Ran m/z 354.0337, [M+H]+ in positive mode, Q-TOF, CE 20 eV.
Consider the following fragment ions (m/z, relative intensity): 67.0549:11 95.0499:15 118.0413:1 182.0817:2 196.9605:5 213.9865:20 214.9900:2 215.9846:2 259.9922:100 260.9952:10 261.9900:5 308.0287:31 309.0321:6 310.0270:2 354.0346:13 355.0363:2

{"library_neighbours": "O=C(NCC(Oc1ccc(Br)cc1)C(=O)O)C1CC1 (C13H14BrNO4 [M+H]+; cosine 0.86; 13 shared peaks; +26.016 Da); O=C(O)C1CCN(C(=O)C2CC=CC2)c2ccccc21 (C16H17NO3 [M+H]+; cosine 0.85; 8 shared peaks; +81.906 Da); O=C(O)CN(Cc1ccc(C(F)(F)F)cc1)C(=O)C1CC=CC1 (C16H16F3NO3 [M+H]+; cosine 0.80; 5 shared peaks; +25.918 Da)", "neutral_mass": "353.0263", "formula": "C15H16BrNO4", "neutral_losses": "CH2O2 (formic acid (or H2O + CO)) to 308.0287", "groups": "carboxylic acid; amide; benzene ring; aryl bromide", "smiles": "O=C(NCC(Oc1ccc(Br)cc1)C(=O)O)C1CC=CC1", "name": "2-(4-bromophenoxy)-3-[(cyclopent-3-en-1-yl)formamido]propanoic acid"}
